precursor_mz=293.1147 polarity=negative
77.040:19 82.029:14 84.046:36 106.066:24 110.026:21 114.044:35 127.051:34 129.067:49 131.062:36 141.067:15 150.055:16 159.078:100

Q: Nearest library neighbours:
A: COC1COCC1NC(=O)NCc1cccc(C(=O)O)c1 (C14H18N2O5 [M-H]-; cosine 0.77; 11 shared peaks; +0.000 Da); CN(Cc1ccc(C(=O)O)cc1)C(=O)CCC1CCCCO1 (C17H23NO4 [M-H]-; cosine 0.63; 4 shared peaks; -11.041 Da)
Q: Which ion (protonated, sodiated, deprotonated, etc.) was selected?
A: [M-H]-
Q: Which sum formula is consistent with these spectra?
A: C14H18N2O5
Q: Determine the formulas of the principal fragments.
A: 159.078 C6H11N2O3-, 131.062 C8H7N2-, 129.067 C5H9N2O2-, 127.051 C5H7N2O2-, 114.044 C4H6N2O2-, 110.026 C5H4NO2-, 106.066 C7H8N-, 84.046 C4H6NO-
Q: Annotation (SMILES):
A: C(=O)(O)c1ccc(CNC(=O)NC2COCC2OC)cc1
Q: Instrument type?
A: Bruker timsTOF Pro 2
Q: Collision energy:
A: 40 eV
Q: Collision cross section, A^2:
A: 173.0
